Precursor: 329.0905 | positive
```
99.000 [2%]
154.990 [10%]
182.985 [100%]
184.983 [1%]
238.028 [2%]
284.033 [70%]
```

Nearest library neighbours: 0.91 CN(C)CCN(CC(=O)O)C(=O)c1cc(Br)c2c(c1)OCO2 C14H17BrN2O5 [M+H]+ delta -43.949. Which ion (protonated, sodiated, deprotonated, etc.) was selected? [M+H]+. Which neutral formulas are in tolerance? C14H17ClN2O5 (+1.9 ppm), C8H12F4N8S (-2.9 ppm), C13H12N8OS (-6.9 ppm), C14H20Cl2F2O2 (+7.3 ppm), C10H21N2O6PS (-7.8 ppm); 82 CHNOPSFCl formulas within 10 ppm. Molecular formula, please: C14H17ClN2O5. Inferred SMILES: CN(C)CCN(CC(=O)O)C(=O)c1cc(Cl)c2c(c1)OCO2. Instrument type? Bruker timsTOF Pro 2. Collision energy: 40 eV. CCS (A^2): 174.1.
